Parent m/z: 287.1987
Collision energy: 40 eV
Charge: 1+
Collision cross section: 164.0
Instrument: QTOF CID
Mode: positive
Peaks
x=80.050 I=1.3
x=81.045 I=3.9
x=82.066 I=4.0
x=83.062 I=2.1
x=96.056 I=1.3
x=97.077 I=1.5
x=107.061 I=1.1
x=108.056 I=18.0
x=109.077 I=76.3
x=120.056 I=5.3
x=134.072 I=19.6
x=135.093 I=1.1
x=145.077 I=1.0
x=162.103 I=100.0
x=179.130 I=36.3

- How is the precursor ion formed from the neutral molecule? [M+H]+
- Looking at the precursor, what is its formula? C15H23N6+
- Formula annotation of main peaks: 179.130 C9H15N4+, 162.103 C9H12N3+, 134.072 C7H8N3+, 120.056 C6H6N3+, 109.077 C6H9N2+, 108.056 C5H6N3+, 82.066 C5H8N+, 81.045 C4H5N2+
- What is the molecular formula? C15H22N6
- Predicted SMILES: CC(NC1CCCN(c2cccnn2)C1)c1ccnn1C
- Any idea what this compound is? N-[1-(1-methyl-1H-pyrazol-5-yl)ethyl]-1-(pyridazin-3-yl)piperidin-3-amine
